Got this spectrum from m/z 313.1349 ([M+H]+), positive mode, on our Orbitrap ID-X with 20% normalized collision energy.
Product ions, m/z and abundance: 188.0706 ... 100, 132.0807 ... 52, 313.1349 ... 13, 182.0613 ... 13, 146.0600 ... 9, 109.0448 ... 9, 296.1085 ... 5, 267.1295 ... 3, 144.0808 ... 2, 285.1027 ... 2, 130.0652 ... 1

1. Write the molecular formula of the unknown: C18H17FN2O2
2. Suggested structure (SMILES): O=C(O)C(Cc1c[nH]c2ccccc12)NCc1ccccc1F
3. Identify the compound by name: N-(2-fluorobenzyl)tryptophan
